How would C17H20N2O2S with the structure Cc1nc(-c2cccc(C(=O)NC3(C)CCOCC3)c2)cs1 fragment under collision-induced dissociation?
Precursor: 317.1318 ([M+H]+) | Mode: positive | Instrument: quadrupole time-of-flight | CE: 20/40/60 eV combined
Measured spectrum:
m/z = 81.070, h = 2; m/z = 89.039, h = 4;
m/z = 91.055, h = 16; m/z = 99.081, h = 3;
m/z = 133.011, h = 4; m/z = 134.018, h = 3;
m/z = 135.027, h = 14; m/z = 174.038, h = 20;
m/z = 176.054, h = 36; m/z = 178.050, h = 2;
m/z = 202.032, h = 23; m/z = 219.059, h = 100;
m/z = 221.056, h = 7; m/z = 317.132, h = 6
